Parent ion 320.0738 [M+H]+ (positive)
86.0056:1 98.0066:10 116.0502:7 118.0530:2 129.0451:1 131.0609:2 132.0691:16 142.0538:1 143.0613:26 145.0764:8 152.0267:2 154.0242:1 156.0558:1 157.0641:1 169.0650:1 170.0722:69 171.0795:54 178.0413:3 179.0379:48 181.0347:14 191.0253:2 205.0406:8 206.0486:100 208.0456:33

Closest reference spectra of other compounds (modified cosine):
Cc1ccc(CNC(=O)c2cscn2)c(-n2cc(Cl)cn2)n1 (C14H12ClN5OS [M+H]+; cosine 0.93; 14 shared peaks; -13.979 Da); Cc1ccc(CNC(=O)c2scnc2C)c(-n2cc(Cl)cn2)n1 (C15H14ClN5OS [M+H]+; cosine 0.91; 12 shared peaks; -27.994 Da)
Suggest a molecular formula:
C14H14ClN5S
Annotate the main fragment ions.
206.0486 C10H9ClN3+, 171.0795 C10H9N3+, 132.0691 C8H8N2+
Groups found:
secondary amine, pyridine, pyrazole, thiazole, aryl chloride
Structure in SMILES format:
Cc1ccc(CNCc2cncs2)c(-n2cc(Cl)cn2)n1
Best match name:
{[2-(4-chloro-1H-pyrazol-1-yl)-6-methylpyridin-3-yl]methyl}[(1,3-thiazol-5-yl)methyl]amine
Instrument:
Bruker timsTOF Pro 2
Collision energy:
40 eV
Collision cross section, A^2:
174.6
